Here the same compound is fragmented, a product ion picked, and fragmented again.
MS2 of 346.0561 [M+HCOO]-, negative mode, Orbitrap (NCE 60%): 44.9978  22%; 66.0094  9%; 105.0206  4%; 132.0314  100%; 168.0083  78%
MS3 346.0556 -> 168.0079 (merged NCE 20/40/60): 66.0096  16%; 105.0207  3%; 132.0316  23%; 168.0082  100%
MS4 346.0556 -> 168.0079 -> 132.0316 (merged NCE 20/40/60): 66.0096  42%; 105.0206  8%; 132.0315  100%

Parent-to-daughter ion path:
C11H13ClN5O6- -(C6H10O6)-> C5H3ClN5- -(ClH)-> C5H2N5-
FORMULA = C10H12ClN5O4
CLASS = Nucleosides, nucleotides, and analogues / Purine nucleosides
NP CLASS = Carbohydrates / Nucleosides
SMILES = OCC1OC(n2cnc3c(N)nc(Cl)nc32)C(O)C1O
NAME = 2-Chloroadenosine
REPORTED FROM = Ophiocordyceps sinensis
